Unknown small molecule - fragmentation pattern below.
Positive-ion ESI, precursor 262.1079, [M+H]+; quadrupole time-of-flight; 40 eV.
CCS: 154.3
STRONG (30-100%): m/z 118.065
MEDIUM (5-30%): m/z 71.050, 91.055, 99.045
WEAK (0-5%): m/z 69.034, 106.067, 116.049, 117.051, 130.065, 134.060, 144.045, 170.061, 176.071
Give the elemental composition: C14H15NO4. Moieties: carboxylic acid; amide; benzene ring. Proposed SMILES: O=C(O)C1CN(C(=O)C2CCOC2)c2ccccc21.
